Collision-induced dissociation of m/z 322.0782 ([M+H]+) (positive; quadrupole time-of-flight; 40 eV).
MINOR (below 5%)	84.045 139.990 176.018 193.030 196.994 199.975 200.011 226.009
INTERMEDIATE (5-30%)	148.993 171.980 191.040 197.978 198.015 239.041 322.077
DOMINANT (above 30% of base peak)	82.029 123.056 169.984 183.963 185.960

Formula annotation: C15H16ClN3OS. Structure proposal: Cc1c(C(=O)N2CCCSc3ccc(Cl)cc32)cnn1C.
